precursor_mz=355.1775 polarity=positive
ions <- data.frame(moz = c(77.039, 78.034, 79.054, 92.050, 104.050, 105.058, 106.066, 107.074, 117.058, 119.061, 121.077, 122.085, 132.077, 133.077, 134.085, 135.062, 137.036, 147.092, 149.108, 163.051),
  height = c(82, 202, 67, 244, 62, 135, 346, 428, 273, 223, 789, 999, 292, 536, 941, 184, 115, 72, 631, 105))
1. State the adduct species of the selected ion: [M+H]+
2. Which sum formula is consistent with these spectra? C19H22N4O3
3. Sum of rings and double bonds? 11
4. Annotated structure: o1c(=O)n(CCNc2cc(NC(=O)C(C)C)ccc2C)c2ncccc12
5. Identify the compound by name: 2-methyl-N-{4-methyl-3-[(2-{2-oxo-2H,3H-[1,3]oxazolo[4,5-b]pyridin-3-yl}ethyl)amino]phenyl}propanamide
6. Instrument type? Bruker timsTOF Pro 2
7. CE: 60 eV
8. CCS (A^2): 176.5
